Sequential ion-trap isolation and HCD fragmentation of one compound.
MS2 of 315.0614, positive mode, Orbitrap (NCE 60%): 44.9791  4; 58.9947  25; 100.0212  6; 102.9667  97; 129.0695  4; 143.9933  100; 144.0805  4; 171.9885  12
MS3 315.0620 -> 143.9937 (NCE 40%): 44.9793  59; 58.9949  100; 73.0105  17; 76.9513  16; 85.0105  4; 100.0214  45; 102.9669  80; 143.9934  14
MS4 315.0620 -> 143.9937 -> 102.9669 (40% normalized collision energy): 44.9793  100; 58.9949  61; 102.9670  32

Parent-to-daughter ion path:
C16H15N2OS2+ -(C11H9NO)-> C5H6NS2+ -(C2H3N)-> C3H3S2+
{"adduct": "[M+H]+", "formula": "C16H14N2OS2", "name": "2-[(4-methyl-1,3-thiazol-2-yl)sulfanyl]-N-(2-naphthyl)acetamide", "smiles": "Cc1csc(SCC(=O)Nc2ccc3ccccc3c2)n1"}
